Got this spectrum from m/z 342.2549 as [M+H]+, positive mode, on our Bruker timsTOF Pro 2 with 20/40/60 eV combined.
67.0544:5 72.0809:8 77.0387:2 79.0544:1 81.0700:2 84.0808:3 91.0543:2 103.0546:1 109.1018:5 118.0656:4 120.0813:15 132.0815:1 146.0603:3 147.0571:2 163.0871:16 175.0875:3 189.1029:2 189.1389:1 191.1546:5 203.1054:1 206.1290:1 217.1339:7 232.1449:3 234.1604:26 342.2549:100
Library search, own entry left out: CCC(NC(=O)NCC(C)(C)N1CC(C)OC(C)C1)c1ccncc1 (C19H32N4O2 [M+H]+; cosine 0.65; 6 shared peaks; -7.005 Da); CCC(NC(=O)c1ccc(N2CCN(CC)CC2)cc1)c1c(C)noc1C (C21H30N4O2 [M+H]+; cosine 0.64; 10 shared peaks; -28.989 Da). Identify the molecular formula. C21H31N3O. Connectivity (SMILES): CCN1CCN(c2ccc(C(=O)NC(C)(C3CC3)C3CC3)cc2)CC1.
